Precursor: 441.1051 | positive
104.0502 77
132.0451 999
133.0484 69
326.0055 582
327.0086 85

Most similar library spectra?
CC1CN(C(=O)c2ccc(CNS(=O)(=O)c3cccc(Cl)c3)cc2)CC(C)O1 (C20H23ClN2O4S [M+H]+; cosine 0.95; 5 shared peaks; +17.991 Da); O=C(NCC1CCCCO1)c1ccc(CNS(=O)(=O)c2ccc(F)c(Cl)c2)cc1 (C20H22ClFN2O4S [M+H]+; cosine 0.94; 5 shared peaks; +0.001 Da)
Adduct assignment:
[M+H]+
Q: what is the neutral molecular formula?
C20H22ClFN2O4S
What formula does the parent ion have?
C20H23ClFN2O4S+
Which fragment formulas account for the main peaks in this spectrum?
326.0055 C14H10ClFNO3S+
Seeing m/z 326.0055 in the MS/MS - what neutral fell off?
C6H13NO
Assigned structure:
CC1CN(C(=O)c2ccc(CNS(=O)(=O)c3ccc(F)c(Cl)c3)cc2)CC(C)O1
Which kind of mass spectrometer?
Bruker timsTOF Pro 2
Collision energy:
40 eV
CCS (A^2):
197.7
